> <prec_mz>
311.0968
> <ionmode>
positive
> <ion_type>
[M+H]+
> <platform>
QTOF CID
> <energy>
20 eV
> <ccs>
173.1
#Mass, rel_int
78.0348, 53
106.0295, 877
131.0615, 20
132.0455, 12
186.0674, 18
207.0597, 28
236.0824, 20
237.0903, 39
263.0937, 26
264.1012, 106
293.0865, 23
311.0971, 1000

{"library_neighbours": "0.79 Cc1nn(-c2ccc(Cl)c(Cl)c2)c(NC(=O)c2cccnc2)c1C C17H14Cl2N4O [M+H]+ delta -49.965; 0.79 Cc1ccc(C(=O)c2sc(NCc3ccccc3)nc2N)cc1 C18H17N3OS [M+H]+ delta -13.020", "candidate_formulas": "C10H13F3N4O4 (+2.0 ppm), C16H14N4OS (+2.2 ppm), C15H18O5S (+6.5 ppm), C11H20FN2O3PS (-6.8 ppm), C18H15ClN2O (+7.2 ppm); 59 CHNOPSFCl formulas within 10 ppm", "formula": "C16H14N4OS", "smiles": "CSc1cnn(-c2ccccc2)c1NC(=O)c1cccnc1"}
